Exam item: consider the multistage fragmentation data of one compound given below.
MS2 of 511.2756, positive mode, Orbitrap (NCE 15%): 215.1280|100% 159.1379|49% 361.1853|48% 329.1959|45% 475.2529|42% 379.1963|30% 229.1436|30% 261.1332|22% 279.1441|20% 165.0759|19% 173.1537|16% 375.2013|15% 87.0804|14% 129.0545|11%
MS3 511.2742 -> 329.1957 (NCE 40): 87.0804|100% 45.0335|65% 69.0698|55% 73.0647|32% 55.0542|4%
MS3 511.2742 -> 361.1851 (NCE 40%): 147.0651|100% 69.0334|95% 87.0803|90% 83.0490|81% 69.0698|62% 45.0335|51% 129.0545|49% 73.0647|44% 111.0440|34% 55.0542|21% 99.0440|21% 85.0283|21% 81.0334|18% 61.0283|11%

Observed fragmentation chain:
C23H43O12+ -(C6H14O6)-> C17H29O6+
C23H43O12+ -(C6H14O4)-> C17H29O8+
- which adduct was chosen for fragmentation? [M+H]+
- Top-ranked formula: C23H42O12
- Class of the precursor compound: Peptidomimetics / Depsipeptides
- Elucidated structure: CCC(C)C(O)C(=O)OC(C(=O)OC(C(=O)OCC(O)C(O)C(O)C(O)CO)C(C)CC)C(C)C
